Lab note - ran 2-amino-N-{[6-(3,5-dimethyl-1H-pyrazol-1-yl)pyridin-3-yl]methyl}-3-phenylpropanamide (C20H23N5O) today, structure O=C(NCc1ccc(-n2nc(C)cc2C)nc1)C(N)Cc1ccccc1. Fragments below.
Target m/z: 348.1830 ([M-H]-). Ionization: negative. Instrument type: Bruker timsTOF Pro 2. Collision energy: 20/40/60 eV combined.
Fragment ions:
w [up to 5%]: [131.0484 [C9H7O-]	239.0911]
m [5 to 30%]: [331.1533 [C20H19N4O-]	95.0616 [C5H7N2-]]
s [over 30%]: [348.1830 [C20H22N5O-]	256.1203 [C13H14N5O-]	172.0872 [C10H10N3-]]
CCS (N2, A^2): 203.7
